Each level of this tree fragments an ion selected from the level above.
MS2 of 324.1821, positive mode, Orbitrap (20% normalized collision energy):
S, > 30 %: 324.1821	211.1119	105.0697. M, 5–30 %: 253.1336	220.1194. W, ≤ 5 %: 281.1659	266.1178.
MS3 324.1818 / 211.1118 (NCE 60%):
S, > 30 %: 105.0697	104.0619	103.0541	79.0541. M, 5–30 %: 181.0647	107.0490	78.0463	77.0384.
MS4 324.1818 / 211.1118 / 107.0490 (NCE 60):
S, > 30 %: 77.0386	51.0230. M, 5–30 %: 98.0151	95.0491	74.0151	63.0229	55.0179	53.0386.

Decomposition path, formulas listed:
C18H22N5O+, minus C3H7N5 gives C15H15O+, minus C8H8 gives C7H7O+
Adduct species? [M+H]+. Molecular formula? C18H21N5O. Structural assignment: CCn1nnnc1NCc1cccc(OCc2ccc(C)cc2)c1.
